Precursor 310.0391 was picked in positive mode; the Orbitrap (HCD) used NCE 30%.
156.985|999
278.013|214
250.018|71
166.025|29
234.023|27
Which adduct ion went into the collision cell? [M+H]+. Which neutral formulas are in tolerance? C13H9ClFN3O3 (+0.6 ppm), C9H8ClN9S (+2.1 ppm), C10H10ClF2N3O4 (-3.1 ppm), C9H13ClF4NO2P (+3.1 ppm), C7H10ClFN7O2P (+3.9 ppm); 36 CHNOPSFCl formulas within 5 ppm. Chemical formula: C13H9ClFN3O3. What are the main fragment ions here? 278.013 C12H6ClFN3O2+, 250.018 C11H6ClFN3O+, 156.985 C7H3ClFO+. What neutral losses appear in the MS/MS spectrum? CH4O (methanol) to 278.013. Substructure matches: ester, amide, methoxy, benzene ring, aryl fluoride, aryl chloride. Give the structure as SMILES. COC(=O)c1nccnc1NC(=O)c1cc(Cl)ccc1F.
